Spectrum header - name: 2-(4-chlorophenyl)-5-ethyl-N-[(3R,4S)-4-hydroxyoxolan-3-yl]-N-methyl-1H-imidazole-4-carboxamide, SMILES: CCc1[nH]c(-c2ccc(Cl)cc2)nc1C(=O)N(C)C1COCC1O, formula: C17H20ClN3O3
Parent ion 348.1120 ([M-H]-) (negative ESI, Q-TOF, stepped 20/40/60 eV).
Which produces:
mz | I
190.030 | 4
203.039 | 21
205.054 | 24
262.076 | 6
288.091 | 23
300.092 | 2
330.102 | 8
348.112 | 100
CCS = 184.3
